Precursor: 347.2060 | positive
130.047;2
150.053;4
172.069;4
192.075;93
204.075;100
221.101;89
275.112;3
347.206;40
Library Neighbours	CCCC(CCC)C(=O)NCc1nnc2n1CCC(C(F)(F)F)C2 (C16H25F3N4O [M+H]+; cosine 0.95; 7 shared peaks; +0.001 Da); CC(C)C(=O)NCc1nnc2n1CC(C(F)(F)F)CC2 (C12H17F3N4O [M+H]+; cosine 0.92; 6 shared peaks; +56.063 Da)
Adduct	[M+H]+
Formula	C16H25F3N4O
Fragments	275.112 C11H14F3N4O+, 221.101 C8H12F3N4+, 204.075 C8H9F3N3+, 192.075 C7H9F3N3+, 172.069 C7H8F2N3+
Smiles	C(CCC)C(CC)C(=O)NCc1nnc2n1CCC(C(F)(F)F)C2
Instrument	Bruker timsTOF Pro 2
Collision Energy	40 eV
Ccs	183.2
